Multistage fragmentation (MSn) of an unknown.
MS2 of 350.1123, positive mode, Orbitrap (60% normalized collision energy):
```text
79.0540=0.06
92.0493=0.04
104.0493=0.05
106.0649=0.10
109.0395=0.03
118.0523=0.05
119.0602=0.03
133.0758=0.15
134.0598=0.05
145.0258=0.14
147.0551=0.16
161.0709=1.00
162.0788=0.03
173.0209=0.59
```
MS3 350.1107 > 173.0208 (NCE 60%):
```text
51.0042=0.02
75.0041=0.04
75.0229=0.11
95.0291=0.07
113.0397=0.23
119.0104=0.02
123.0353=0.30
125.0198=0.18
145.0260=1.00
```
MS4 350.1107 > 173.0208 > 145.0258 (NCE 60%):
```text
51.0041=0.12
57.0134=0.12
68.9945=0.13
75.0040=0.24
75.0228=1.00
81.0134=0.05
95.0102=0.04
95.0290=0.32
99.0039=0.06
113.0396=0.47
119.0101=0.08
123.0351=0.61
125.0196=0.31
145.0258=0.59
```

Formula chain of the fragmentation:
C17H15F3N3O2+ -(C9H11N3O)-> C8H4F3O+ -(CO)-> C7H4F3+
Q: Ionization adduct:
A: [M+H]+
Q: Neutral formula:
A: C17H14F3N3O2
Q: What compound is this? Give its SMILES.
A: Cn1nccc1-c1ccc(CNC(=O)c2ccccc2C(F)(F)F)o1
